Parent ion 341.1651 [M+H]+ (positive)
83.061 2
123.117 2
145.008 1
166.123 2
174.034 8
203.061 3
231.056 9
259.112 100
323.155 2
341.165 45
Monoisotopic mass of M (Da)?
340.1569
What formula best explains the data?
C15H24N4O3S
Peak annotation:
259.112 C11H19N2O3S+
Resolved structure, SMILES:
Cn1cc(S(=O)(=O)NCC(=O)N2CC(C)(C)C3CCCC32)cn1
Instrument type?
Bruker timsTOF Pro 2
Collision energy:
20 eV
CCS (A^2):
181.8
